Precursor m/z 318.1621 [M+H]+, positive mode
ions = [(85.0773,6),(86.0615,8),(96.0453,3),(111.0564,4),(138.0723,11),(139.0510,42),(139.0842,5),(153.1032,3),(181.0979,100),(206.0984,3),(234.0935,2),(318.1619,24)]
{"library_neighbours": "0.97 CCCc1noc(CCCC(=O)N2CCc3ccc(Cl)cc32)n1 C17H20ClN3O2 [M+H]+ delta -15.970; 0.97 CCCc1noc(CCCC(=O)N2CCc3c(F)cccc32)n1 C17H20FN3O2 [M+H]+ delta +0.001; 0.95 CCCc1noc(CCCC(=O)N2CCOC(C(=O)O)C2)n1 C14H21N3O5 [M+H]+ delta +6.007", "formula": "C17H20FN3O2", "fragments": "181.0979 C9H13N2O2+, 139.0510 C6H7N2O2+, 138.0723 C8H9FN+, 86.0615 C4H8NO+, 85.0773 C4H9N2+", "rdbe": "9", "groups": "amide; benzene ring; aryl fluoride", "smiles": "c1cc(F)cc2c1CCN2C(=O)CCCc1nc(CCC)no1", "instrument": "Bruker timsTOF Pro 2", "collision_energy": "20 eV", "ccs": "175.0"}
